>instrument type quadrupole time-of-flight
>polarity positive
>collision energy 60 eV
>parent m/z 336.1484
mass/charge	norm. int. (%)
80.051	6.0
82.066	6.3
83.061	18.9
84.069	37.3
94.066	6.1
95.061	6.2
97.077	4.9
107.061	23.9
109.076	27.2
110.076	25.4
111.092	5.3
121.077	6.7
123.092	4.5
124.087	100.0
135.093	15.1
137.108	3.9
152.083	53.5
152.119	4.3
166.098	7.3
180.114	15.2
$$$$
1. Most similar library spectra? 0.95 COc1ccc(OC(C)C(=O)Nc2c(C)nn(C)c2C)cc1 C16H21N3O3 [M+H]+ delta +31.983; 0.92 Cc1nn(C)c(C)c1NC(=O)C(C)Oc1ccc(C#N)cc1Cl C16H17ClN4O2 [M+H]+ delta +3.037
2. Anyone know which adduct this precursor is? [M+H]+
3. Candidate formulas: C15H18F5N3 (-2.9 ppm), C17H22ClN3O2 (+3.2 ppm), C15H26FNO2S2 (+6.6 ppm), C10H19ClFN9O (+7.8 ppm); 46 CHNOPSFCl formulas within 10 ppm
4. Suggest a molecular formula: C17H22ClN3O2
5. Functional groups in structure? amide; benzene ring; pyrazole; aryl chloride
6. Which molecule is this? 2-(4-chloro-3,5-dimethylphenoxy)-N-(1,3,5-trimethyl-1H-pyrazol-4-yl)propanamide
7. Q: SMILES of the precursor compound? Cc1cc(OC(C)C(=O)Nc2c(C)nn(C)c2C)cc(C)c1Cl
